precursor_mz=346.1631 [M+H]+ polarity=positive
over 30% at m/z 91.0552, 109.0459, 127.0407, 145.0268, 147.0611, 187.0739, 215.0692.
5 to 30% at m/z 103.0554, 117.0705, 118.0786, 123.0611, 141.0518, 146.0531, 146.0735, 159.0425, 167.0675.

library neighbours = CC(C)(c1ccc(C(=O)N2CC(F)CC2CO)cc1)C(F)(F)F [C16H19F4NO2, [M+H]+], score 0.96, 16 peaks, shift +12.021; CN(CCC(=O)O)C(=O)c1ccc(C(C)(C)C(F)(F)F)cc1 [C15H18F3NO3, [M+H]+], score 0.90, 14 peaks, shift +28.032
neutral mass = 345.1552
candidate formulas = C17H22F3NO3 (+1.9 ppm), C15H24F5NS (+2.5 ppm), C15H19F4N5 (-5.3 ppm), C10H28ClN7S2 (+6.4 ppm); 52 CHNOPSFCl formulas within 10 ppm
formula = C17H22F3NO3
groups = amide, alcohol, methoxy, benzene ring, pyrrolidine, trifluoromethyl
smiles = COC1CC(CO)N(C(=O)c2ccc(C(C)(C)C(F)(F)F)cc2)C1
instrument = Bruker timsTOF Pro 2
collision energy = 60 eV
ccs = 181.5
